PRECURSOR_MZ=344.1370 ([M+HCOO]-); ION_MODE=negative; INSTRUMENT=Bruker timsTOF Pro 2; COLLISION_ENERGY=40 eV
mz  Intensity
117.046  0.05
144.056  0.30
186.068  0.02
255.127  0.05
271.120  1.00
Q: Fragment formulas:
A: 271.120 C14H15N4O2-, 255.127 C14H15N4O-, 144.056 C8H6N3-
Q: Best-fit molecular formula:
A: C15H17N5O2
Q: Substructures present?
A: amide, benzene ring, piperidine
Q: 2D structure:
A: NC(=O)C1CCCN(C(=O)c2ccc(-n3cnnc3)cc2)C1
